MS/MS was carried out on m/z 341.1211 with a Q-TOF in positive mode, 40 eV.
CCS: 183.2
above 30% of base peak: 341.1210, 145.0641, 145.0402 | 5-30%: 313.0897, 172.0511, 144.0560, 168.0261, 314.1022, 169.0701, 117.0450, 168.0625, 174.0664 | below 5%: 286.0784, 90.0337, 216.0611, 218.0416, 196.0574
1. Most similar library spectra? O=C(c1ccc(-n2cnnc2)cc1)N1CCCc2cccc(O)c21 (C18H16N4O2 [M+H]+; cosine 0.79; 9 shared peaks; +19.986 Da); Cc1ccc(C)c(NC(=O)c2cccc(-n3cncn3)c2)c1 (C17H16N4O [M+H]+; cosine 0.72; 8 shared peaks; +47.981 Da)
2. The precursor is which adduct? [M+H]+
3. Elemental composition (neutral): C18H14F2N4O
4. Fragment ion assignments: 313.0897 C16H11F2N4O+; 174.0664 C9H8N3O+; 172.0511 C9H6N3O+; 169.0701 C9H9F2N+; 168.0625 C9H8F2N+; 168.0261 C8H4F2NO+; 145.0641 C10H9O+; 144.0560 C8H6N3+
5. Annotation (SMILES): O=C(c1cccc(-n2cncn2)c1)N1CCCc2cc(F)c(F)cc21
